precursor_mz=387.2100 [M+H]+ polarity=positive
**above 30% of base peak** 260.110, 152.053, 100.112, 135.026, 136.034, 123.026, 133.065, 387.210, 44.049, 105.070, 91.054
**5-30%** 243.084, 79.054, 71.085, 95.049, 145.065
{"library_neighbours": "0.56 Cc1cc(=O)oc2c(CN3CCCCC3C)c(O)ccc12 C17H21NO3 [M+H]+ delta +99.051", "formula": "C22H30N2O2S", "class": "Amino acids, peptides, and analogues", "smiles": "CCC(C)CNCC(=O)N1CCc2sccc2C1COc1cccc(C)c1", "name": "RU-SKI 43", "instrument": "Orbitrap ID-X, MSn scans merged into one pseudo-MS2", "collision_energy": "merged NCE 20/30/40/60"}
